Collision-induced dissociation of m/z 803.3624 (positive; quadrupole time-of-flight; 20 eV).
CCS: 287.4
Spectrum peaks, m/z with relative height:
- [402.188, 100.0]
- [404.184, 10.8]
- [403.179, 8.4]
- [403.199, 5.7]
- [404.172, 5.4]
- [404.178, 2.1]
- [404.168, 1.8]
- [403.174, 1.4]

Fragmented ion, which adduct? [2M+H]+. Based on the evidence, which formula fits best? C21H27N3O3S.
